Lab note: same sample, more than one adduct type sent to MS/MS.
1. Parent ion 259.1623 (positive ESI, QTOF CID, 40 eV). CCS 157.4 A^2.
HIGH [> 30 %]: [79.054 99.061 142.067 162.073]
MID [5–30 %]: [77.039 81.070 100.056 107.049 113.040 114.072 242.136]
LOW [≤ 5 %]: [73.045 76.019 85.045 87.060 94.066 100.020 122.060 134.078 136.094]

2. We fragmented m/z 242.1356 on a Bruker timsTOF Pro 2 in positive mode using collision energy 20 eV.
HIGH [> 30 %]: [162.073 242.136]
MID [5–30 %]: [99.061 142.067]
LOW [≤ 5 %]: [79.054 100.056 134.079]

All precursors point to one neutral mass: 258.1550 from 259.1623 as [M+H]+; 258.1549 from 242.1356 as [M+H-NH3]+.
formula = C13H20F2N2O
fragments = from the [M+H]+ precursor, 162.073 C7H10F2NO+; 142.067 C7H9FNO+; 99.061 C6H8F+; 79.054 C6H7+; 77.039 C6H5+
smiles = NC1CC(C(=O)N2CCCC(F)(F)CC2)C2CC12
